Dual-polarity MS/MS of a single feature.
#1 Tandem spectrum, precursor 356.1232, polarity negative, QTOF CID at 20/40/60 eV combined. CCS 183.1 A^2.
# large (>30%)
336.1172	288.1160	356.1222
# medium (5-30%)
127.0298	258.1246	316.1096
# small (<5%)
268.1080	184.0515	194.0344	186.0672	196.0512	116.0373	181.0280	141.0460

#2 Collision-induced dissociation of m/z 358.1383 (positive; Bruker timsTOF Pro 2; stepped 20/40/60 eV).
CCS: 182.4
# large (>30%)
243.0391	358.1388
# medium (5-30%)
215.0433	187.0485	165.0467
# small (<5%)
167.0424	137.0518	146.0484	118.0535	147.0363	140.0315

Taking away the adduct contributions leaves 357.1305 from 356.1232 as [M-H]-; 357.1310 from 358.1383 as [M+H]+.
Formula	C16H18F3N3O3
Fragments	from the [M+H]+ precursor, 243.0391 C10H6F3N2O2+; 215.0433 C9H6F3N2O+; 187.0485 C8H6F3N2+
Smiles	CN(CC1CCCO1)C(=O)c1ccc2c(c1)[nH]c(=O)n2CC(F)(F)F
